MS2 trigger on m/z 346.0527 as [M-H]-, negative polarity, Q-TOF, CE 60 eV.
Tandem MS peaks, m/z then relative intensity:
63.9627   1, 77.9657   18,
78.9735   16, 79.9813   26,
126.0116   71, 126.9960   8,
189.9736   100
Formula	C14H18ClNO5S
Smiles	O=C(O)C(CNS(=O)(=O)c1ccc(Cl)cc1)C1CCOCC1
